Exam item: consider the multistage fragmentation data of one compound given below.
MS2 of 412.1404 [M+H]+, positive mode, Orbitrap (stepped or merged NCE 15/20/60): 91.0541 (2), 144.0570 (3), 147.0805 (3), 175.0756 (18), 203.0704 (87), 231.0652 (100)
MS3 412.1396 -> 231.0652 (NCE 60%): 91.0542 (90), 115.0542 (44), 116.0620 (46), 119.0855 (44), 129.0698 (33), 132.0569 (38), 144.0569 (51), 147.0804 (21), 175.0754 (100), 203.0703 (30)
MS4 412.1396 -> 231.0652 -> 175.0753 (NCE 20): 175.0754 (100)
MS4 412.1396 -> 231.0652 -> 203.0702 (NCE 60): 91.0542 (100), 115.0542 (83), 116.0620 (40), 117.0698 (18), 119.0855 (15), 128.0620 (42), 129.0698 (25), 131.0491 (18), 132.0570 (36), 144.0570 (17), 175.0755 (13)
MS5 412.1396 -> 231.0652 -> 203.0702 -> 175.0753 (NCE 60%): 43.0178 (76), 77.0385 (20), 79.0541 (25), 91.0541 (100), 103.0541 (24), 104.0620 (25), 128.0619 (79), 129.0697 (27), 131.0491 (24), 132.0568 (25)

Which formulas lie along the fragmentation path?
C22H22NO7+ -(C9H11NO3)-> C13H11O4+ -(C2O2)-> C11H11O2+
C22H22NO7+ -(C9H11NO3)-> C13H11O4+ -(CO)-> C12H11O3+ -(CO)-> C11H11O2+
What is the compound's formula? C22H21NO7. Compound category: Carboxylic acids and derivatives / Amino acids, peptides, and analogues. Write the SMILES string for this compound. Cc1cc(O)c2c(C)c(CC(=O)NC(Cc3ccc(O)cc3)C(=O)O)c(=O)oc2c1. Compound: EiM07-29502.
